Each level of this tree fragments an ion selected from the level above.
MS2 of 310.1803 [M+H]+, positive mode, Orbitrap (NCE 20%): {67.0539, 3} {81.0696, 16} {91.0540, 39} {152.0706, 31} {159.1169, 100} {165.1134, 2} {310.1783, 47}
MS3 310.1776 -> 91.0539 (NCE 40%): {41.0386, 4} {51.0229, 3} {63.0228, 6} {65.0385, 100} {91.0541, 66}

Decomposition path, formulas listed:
C20H24NO2+ -(C13H17NO2)-> C7H7+
Question: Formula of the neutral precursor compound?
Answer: C20H23NO2
Question: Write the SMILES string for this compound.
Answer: COc1cccc(C(=O)NC(c2ccccc2)C2CCCC2)c1
Question: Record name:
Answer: N-[cyclopentyl(phenyl)methyl]-3-methoxybenzamide
